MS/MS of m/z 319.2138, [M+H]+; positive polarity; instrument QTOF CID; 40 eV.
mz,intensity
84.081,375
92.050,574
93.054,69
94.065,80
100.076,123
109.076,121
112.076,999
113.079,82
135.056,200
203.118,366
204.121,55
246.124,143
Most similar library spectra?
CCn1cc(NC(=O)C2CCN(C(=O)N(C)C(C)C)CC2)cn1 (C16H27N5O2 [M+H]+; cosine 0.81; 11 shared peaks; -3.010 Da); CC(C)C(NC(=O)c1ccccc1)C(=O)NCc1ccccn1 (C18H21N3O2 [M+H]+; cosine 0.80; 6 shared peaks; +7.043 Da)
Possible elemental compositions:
C16H31ClN2O2 (-2.8 ppm), C17H26N4O2 (+3.0 ppm), C17H34OS2 (+4.4 ppm), C12H26F4N4O (+7.1 ppm), C22H26N2 (-9.7 ppm); 14 CHNOPSFCl formulas within 10 ppm
Predicted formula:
C17H26N4O2
Candidate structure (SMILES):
N(Cc1cccnc1)C(=O)C1CCN(C(=O)N(C)C(C)C)CC1
